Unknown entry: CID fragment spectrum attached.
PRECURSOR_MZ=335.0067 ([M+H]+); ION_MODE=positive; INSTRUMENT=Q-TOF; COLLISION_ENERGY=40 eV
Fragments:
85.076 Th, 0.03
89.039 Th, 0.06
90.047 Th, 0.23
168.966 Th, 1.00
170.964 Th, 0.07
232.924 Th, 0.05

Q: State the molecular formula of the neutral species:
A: C11H15BrN2O3S
Q: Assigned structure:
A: Cc1cc(Br)cc(S(=O)(=O)N(CC)CC(N)=O)c1
